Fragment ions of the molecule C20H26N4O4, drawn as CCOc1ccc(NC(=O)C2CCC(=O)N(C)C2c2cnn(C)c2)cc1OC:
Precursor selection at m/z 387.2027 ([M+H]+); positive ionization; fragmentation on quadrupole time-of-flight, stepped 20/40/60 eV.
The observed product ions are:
Peak m/z,intensity [%],annotation
121.0766,22.5,C7H9N2+
124.0873,21.7,C6H10N3+
147.0560,15.3,C8H7N2O+
178.0980,28.4,C9H12N3O+
189.0661,12.4,C10H9N2O2+
192.1138,17.5,C10H14N3O+
204.0660,10.5,C11H10NO3+
220.1085,100.0,C11H14N3O2+
232.0973,33.2,C13H14NO3+
274.1080,30.5,C15H16NO4+
312.1350,20.1,C17H18N3O3+
356.1610,43.0,C19H22N3O4+
Ion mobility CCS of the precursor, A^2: 197.5
